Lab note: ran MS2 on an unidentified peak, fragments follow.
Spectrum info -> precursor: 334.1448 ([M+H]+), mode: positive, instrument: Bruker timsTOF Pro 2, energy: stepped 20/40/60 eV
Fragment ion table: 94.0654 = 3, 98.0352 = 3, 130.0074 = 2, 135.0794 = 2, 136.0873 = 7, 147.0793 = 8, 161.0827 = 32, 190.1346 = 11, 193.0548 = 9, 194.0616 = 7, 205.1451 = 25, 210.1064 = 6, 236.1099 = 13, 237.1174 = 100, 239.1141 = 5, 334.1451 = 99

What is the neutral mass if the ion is [M+H]+? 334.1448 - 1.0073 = 333.1375 Da.
Mass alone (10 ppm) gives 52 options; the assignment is C14H19N7OS, error +1.0 ppm, RDBE 9.
Key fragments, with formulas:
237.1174 C11H17N4S+, loss of C3H3N3O
205.1451 C11H17N4+, loss of C3H3N3OS
193.0548 C8H9N4S+, loss of C6H11N3O
161.0827 C8H9N4+, loss of C6H11N3OS
Give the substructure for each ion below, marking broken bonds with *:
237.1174 *Sc1nc2nc(C)c(CCCC)c(C)n2n1
205.1451 *c1nc2nc(C)c(CCCC)c(C)n2n1
161.0827 *Cc1c(C)nc2nc(*)nn2c1C
The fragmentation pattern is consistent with c1(C)nc2nc(SCc3nc(=O)[nH][nH]3)nn2c(C)c1CCCC, formula C14H19N7OS.
